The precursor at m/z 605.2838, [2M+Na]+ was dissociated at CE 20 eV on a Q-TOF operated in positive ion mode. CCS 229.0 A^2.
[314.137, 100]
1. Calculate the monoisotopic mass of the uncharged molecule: 291.1471
2. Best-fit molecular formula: C16H21NO4
3. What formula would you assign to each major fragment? 314.137 C16H21NNaO4+
